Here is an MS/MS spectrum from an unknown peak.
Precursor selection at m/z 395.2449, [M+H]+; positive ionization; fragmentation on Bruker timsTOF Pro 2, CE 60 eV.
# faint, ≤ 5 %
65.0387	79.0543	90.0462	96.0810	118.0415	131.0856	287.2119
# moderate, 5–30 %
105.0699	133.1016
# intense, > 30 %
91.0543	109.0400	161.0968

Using [M+H]+, the arithmetic 395.2449 - 1.0073 gives 394.2376 Da for M.
Of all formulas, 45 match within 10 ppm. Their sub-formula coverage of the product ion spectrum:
C16H30N10S +0.2 ppm, 100%
C20H31FN4O3 -1.0 ppm, 100%
C23H30N4O2 +1.9 ppm, 100%
C18H31ClN8 +4.1 ppm, 100%
C18H28F2N8 -7.3 ppm, 100%
Spectrum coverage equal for C23H30N4O2 and C16H30N10S. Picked C23H30N4O2, +1.9 ppm, RDBE 11.
Fragments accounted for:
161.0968 C11H13O+, loss of C12H18N4O
133.1016 C10H13+, loss of C13H18N4O2
118.0415 C6H4N3+, loss of C17H27NO2
109.0400 C5H5N2O+, loss of C18H26N2O
105.0699 C8H9+, loss of C15H22N4O2
91.0543 C7H7+, loss of C16H24N4O2; benzyl/tropylium
Bond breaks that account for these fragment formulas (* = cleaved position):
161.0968 *C(=O)c1ccc(CCCC)cc1
133.1016 *c1ccc(CCCC)cc1
109.0400 *C(=O)c1cc(C)n[nH]1
105.0699 *CCc1ccc(*)cc1
We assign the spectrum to 2-(4-butylbenzoyl)-7-(3-methyl-1H-pyrazole-5-carbonyl)-2,7-diazaspiro[4.4]nonane, formula C23H30N4O2, SMILES CCCCc1ccc(C(=O)N2CCC3(CCN(C(=O)c4cc(C)n[nH]4)C3)C2)cc1.
